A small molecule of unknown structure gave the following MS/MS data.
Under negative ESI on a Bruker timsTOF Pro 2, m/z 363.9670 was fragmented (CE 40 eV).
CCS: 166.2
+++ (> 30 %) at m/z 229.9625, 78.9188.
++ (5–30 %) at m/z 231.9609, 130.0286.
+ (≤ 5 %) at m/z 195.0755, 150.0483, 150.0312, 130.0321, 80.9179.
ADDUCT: [M-H]-
FORMULA: C12H13BrFNO4S
SMILES: CC(C(=O)N1CCOc2cc(F)c(Br)cc21)S(C)(=O)=O
NAME: 1-(6-bromo-7-fluoro-3,4-dihydro-2H-1,4-benzoxazin-4-yl)-2-methanesulfonylpropan-1-one
